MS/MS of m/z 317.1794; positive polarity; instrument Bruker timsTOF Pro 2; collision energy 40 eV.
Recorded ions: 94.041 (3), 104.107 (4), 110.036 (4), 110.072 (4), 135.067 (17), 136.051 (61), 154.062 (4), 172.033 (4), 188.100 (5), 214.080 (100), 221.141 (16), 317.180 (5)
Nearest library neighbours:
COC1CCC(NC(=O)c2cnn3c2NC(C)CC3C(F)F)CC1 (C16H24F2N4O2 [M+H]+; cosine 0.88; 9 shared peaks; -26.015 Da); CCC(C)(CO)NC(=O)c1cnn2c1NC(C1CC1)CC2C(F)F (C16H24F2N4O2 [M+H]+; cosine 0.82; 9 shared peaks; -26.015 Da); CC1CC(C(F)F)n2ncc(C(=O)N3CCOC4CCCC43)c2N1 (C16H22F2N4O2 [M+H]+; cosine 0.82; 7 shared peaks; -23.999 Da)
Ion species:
[M+H]+
Exact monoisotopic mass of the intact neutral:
316.1711
Empirical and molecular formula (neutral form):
C14H22F2N4O2
Product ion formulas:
214.080 C9H10F2N3O+, 188.100 C8H12F2N3+, 104.107 C5H14NO+
Which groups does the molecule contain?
amide; alcohol; pyrazole
Predicted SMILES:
CC1CC(C(F)F)n2ncc(C(=O)NC(CO)C(C)C)c2N1
